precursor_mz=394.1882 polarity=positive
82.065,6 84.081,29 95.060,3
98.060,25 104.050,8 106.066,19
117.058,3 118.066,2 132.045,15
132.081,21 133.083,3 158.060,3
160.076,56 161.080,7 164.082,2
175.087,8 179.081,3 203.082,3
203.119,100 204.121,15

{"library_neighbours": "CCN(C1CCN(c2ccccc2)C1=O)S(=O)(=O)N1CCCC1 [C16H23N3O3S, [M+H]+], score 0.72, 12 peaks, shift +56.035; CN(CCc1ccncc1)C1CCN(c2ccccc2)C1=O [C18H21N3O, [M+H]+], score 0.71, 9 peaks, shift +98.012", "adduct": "[M+H]+", "candidate_formulas": "C21H23N5O3 (+2.1 ppm), C13H24F5N5O3 (+2.5 ppm), C12H28N9O2PS (-3.8 ppm), C13H30F3N5OS2 (-8.8 ppm); 82 CHNOPSFCl formulas within 10 ppm", "formula": "C21H23N5O3", "rdbe": "13", "smiles": "c1ccc(N2CCC(N(CC)C(=O)c3cc(Cn4cc(C)cn4)on3)C2=O)cc1", "instrument": "Bruker timsTOF Pro 2", "collision_energy": "40 eV", "ccs": "183.2"}
